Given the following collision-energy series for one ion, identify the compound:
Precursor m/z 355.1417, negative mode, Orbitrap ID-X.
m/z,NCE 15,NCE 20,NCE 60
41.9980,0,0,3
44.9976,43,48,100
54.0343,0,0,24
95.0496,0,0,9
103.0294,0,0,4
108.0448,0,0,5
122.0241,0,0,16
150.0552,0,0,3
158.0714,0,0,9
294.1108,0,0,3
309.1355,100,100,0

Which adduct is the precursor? [M+HCOO]-. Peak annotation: 309.1355 C17H17N4O2-; 122.0241 C6H4NO2-. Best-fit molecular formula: C17H18N4O2. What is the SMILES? Cc1cc(C(=O)NCc2cc(-c3ccncc3)nn2C)c(C)o1.
